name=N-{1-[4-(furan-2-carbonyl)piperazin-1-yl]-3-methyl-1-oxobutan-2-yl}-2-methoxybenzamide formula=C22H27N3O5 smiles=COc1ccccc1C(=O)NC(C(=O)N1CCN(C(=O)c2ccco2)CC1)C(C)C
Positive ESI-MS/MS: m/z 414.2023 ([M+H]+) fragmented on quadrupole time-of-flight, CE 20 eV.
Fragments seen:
135.044  9
206.119  61
234.113  100
376.193  2
376.202  4
Ion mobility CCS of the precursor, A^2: 189.7
